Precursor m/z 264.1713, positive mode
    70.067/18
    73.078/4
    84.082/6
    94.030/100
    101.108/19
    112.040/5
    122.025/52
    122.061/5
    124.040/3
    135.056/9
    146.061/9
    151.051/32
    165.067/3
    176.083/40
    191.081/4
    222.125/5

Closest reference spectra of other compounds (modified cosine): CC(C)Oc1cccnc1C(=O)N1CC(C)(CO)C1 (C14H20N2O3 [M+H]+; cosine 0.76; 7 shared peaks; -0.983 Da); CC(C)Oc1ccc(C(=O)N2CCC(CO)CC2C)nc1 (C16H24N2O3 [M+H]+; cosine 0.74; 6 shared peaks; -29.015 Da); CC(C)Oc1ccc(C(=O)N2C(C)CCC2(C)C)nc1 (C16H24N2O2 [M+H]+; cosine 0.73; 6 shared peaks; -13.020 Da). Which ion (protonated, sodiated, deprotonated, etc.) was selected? [M+H]+. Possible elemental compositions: C7H21N9S (-0.1 ppm), C14H21N3O2 (+2.5 ppm), C9H22ClN7 (+5.7 ppm); 7 CHNOPSFCl formulas within 10 ppm. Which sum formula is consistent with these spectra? C14H21N3O2. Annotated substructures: amide; secondary amine; pyridine; pyrrolidine. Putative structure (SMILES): CC(C)Oc1cccnc1C(=O)N(C)C1CCNC1. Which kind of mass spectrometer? Bruker timsTOF Pro 2. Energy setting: 40 eV. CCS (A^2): 163.3.
